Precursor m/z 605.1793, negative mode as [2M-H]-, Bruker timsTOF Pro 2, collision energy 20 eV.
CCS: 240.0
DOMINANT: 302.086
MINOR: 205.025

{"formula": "C16H17NO3S", "fragments": "302.086 C16H16NO3S-"}
